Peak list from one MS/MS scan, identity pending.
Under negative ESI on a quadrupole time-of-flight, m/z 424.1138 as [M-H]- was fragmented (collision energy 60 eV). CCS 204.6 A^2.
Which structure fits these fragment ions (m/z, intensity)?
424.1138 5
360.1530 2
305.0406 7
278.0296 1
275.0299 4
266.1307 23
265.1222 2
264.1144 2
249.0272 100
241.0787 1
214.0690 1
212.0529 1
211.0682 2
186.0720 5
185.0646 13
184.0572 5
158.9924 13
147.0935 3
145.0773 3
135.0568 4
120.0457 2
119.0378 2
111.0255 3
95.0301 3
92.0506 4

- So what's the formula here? C22H20FN3O3S
- Suggested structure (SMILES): O=C(c1ccc(NS(=O)(=O)c2ccc(F)cc2)cc1)N1CCCC1c1cccnc1
